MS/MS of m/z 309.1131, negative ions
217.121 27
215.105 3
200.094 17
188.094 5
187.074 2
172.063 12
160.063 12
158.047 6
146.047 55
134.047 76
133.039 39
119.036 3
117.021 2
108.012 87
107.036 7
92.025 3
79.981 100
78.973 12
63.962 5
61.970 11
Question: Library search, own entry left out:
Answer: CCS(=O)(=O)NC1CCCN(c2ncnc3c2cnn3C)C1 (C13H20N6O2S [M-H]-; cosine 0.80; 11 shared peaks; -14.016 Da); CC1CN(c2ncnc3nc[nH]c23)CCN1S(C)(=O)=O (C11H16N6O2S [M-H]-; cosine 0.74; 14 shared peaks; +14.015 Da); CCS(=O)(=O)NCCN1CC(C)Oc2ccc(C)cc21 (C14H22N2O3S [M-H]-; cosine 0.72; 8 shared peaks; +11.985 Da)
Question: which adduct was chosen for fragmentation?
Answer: [M-H]-
Question: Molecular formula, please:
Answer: C12H18N6O2S
Question: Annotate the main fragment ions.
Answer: 134.047 C5H4N5-, 108.012 C2H6NO2S-, 79.981 H2NO2S-
Question: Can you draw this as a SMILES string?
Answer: c1nc(N2CCC(NS(=O)(=O)CC)CC2)c2[nH]cnc2n1
Question: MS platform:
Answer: Orbitrap ID-X
Question: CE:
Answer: 60% (normalized)
